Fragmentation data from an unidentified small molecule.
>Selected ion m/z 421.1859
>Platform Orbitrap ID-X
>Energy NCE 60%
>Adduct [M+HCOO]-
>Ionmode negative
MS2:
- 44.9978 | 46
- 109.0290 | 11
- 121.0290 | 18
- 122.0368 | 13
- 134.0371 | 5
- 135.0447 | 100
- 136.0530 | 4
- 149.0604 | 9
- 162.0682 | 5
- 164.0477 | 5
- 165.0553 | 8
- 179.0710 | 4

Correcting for [M+HCOO]-, the parent compound comes out at 421.1859 - 44.9982 = 376.1877 Da.
Considering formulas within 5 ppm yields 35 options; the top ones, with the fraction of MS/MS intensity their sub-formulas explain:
C21H28O6 -2.4 ppm, 100%
C17H25ClN8 -3.7 ppm, 100%
C19H27F3O4 +4.1 ppm, 100%
C25H28OS +4.3 ppm, 100%
C22H32OS2 -4.7 ppm, 100%
Parsimony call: C21H28O6 (-2.4 ppm, RDBE 8) beats C17H25ClN8, which covers the fragments equally but needs more heteroatom kinds.
Taking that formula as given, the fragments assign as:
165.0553 C9H9O3-, loss of C13H20O5
164.0477 C9H8O3-, loss of C13H21O5
162.0682 C10H10O2-, loss of C12H19O6
149.0604 C9H9O2-, loss of C13H20O6
135.0447 C8H7O2-, loss of C14H22O6
134.0371 C8H6O2-, loss of C14H23O6
122.0368 C7H6O2-, loss of C15H23O6
121.0290 C7H5O2-, loss of C15H24O6
109.0290 C6H5O2-, loss of C16H24O6
Biosynthetic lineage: Shikimates and Phenylpropanoids; Diarylheptanoids
On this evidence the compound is 1,7-bis(4-hydroxy-3-methoxyphenyl)heptane-3,5-diol (C21H28O6), SMILES COc1cc(CCC(O)CC(O)CCc2ccc(O)c(OC)c2)ccc1O.
